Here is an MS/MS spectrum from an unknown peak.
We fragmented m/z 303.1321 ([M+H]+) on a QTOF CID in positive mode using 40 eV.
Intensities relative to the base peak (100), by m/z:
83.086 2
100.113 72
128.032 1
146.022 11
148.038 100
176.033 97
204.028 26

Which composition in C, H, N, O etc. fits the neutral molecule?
C14H17F3N2O2
Inferred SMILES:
CC1CCCN(C(=O)Cn2cc(C(F)(F)F)ccc2=O)C1
